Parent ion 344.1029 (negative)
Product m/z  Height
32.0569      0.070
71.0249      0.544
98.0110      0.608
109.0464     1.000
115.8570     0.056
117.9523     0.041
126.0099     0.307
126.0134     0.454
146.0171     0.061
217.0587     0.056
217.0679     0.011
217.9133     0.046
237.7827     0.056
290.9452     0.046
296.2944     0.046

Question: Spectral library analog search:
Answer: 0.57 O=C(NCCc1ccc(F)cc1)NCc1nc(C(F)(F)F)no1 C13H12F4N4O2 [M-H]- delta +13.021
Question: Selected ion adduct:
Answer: [M-H]-
Question: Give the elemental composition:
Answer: C15H15F4N3O2
Question: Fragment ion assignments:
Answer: 146.0171 C4H2F2N3O-, 126.0099 C4HFN3O-, 109.0464 C7H6F-, 71.0249 C2H3N2O-
Question: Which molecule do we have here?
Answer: 4-(3-fluorophenyl)-3-methyl-N-{[3-(trifluoromethyl)-1,2,4-oxadiazol-5-yl]methyl}butanamide
Question: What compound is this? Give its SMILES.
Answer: c1cc(F)cc(CC(C)CC(=O)NCc2nc(C(F)(F)F)no2)c1
Question: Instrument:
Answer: Bruker timsTOF Pro 2
Question: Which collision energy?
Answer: 60 eV
Question: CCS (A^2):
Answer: 177.1
